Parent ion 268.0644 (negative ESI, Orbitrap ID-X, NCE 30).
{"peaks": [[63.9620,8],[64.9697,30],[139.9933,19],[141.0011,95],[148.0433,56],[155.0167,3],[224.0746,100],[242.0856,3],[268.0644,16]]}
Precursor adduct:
[M-H]-
Possible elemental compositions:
C7H16ClN5O2S (+1.3 ppm), C12H15NO4S (-1.9 ppm), C9H13F2NO6 (+2.2 ppm), C10H9F2N5O2 (-2.8 ppm); 9 CHNOPSFCl formulas within 5 ppm
Give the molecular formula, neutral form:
C12H15NO4S
Which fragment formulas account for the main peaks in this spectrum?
224.0746 C11H14NO2S-; 148.0433 C5H10NO2S-; 141.0011 C6H5O2S-
Losses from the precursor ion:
CO2 (carbon dioxide) to 224.0746
Annotated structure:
c1cc(S(=O)(=O)N2CCCCC2)ccc1C(=O)O
